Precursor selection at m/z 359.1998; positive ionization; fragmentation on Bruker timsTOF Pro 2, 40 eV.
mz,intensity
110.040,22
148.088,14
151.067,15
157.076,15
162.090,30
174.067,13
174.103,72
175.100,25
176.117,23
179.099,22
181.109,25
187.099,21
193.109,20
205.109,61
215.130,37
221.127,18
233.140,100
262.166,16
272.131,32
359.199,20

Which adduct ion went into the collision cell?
[M+H]+
Annotate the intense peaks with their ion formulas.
233.140 C12H17N4O+; 205.109 C10H13N4O+; 174.103 C10H12N3+
Identify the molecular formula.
C18H23FN6O
Count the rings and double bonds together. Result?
10
Functional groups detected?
amide, secondary amine, pyridine, pyrrolidine, pyrimidine, aryl fluoride
Known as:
4-[(3R)-3-{[(3-fluoropyridin-2-yl)methyl]amino}pyrrolidin-1-yl]-N,5,6-trimethylpyrimidine-2-carboxamide
Tentative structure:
CNC(=O)c1nc(C)c(C)c(N2CCC(NCc3ncccc3F)C2)n1
